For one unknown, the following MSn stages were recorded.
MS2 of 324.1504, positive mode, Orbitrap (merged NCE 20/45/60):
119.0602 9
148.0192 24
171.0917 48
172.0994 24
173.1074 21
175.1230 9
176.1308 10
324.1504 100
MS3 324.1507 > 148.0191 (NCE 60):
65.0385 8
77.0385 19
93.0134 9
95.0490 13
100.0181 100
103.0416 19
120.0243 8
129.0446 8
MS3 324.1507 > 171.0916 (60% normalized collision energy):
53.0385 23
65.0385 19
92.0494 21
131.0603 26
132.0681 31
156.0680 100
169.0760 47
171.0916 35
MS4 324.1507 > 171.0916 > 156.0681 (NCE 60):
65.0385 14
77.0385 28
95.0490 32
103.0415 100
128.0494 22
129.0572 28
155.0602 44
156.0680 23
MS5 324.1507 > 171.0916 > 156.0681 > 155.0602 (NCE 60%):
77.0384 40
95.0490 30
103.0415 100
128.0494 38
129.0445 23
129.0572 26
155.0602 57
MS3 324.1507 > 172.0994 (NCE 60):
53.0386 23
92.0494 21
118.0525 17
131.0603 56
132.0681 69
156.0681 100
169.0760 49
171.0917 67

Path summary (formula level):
C19H19FN3O+ -(C11H16N2)-> C8H3FNO+
C19H19FN3O+ -(C8H8FNO)-> C11H11N2+ -(CH3)-> C10H8N2+ -(H)-> C10H7N2+
C19H19FN3O+ -(C8H7FNO)-> C11H12N2+
Question: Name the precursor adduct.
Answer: [M+H]+
Question: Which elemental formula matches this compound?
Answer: C19H18FN3O
Question: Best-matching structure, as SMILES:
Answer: N1(c2ccccc2NC(=O)c2ccc(C#N)cc2F)CCCCC1
